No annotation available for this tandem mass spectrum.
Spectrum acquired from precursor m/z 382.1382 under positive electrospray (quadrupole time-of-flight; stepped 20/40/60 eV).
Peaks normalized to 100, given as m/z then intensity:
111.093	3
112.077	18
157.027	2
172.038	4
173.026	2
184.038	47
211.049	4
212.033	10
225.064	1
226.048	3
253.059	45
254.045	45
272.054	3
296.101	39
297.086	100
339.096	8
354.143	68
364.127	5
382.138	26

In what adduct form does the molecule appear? [M+H]+. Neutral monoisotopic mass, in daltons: 381.1300. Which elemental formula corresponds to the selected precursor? C18H19F3N3O3+. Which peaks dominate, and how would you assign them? 354.143 C17H19F3N3O2+, 297.086 C14H12F3N2O2+, 184.038 C9H5F3N+. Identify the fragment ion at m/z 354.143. C17H19F3N3O2+. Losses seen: CO (carbon monoxide) to 354.143. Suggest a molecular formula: C18H18F3N3O3. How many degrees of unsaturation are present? 10. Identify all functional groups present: amide, lactam, benzene ring, piperazine, trifluoromethyl. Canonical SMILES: Cc1oc(-c2cccc(C(F)(F)F)c2)nc1C(=O)N1CCNC(=O)C1(C)C.
